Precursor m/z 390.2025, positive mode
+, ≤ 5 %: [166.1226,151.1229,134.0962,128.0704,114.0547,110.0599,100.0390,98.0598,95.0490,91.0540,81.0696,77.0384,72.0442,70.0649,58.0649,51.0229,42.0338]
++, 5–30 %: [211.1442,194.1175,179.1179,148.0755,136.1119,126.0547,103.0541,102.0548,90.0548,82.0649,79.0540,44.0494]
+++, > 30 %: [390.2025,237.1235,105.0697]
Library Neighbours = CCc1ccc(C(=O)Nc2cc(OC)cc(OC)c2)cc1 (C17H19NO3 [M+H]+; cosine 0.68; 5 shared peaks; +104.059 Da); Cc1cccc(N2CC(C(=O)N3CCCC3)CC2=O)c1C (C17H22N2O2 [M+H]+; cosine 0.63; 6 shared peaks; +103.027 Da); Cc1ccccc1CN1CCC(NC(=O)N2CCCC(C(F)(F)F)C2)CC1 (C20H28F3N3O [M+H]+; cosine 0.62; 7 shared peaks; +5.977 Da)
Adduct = [M+H]+
Formula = C20H27N3O5
Precursor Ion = C20H28N3O5+
Smiles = COc1cccc(NC(=O)N2C3CCC2CC2(C3)CN(C)C(=O)CO2)c1OC
Instrument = Orbitrap ID-X, MSn scans merged into one pseudo-MS2
Collision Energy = stepped or merged NCE 20/30/40/60
